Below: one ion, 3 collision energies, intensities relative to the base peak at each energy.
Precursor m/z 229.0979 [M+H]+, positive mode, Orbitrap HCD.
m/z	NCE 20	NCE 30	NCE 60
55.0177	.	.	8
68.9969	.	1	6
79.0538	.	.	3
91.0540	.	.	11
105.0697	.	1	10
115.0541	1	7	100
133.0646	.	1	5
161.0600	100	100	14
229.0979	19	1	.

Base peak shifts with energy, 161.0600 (C10H9O2+) first, then 115.0541 (C9H7+) at the top of the ramp.
- Which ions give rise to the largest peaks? 161.0600 C10H9O2+, 115.0541 C9H7+, 91.0540 C7H7+
- Write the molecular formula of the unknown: C13H12N2O2
- Chemotaxonomic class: Cinnamic acids and derivatives / Cinnamic acids
- Library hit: ozagrel
- Any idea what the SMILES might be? O=C(O)C=Cc1ccc(Cn2ccnc2)cc1
